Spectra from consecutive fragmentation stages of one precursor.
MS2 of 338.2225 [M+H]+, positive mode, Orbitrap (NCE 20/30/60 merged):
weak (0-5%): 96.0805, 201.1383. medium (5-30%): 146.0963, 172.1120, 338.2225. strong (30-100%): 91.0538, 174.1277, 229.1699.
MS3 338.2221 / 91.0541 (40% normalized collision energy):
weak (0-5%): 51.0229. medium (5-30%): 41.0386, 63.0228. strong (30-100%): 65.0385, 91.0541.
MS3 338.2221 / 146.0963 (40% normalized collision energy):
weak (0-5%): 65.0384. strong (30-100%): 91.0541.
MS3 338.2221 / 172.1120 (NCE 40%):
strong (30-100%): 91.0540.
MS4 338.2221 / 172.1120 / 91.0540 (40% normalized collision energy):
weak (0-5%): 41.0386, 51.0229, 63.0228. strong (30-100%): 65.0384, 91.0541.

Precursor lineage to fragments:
C21H28N3O+, minus C14H21N3O gives C7H7+
C21H28N3O+, minus C11H16N2O gives C10H12N+
C21H28N3O+, minus C9H14N2O gives C12H14N+, minus C5H7N gives C7H7+
1. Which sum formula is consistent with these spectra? C21H27N3O
2. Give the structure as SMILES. Cc1cc(OC2CN(C3CCN(Cc4ccccc4)CC3)C2)ccn1
3. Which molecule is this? 4-{[1-(1-benzylpiperidin-4-yl)azetidin-3-yl]oxy}-2-methylpyridine
